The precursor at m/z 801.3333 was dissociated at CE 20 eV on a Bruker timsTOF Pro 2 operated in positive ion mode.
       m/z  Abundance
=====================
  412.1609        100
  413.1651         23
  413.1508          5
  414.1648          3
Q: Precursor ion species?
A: [2M+Na]+
Q: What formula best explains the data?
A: C21H22F3N3O
Q: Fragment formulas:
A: 412.1609 C21H22F3N3NaO+
Q: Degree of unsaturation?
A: 11
